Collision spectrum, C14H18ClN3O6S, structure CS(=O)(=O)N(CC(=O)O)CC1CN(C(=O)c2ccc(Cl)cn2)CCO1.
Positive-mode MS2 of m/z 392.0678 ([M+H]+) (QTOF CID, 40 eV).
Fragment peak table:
strong (>30%): 111.9956 122.0276 139.9901 183.0325
medium (5-30%): 82.0664 139.0060 148.0433 184.0164
